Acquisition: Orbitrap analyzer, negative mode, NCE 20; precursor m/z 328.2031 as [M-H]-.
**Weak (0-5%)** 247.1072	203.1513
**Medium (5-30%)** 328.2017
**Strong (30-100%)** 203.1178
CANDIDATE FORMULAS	C19H27N3O2 (+0.1 ppm), C11H29ClFN7O (-0.7 ppm), C14H28ClN7 (+2.7 ppm), C16H28FN3O3 (-3.3 ppm); 12 CHNOPSFCl formulas within 5 ppm
FORMULA	C19H27N3O2
RDBE	8
SMILES	C1CCCCC1NC(=O)Nc1cccc(C(=O)N2CCCCC2)c1
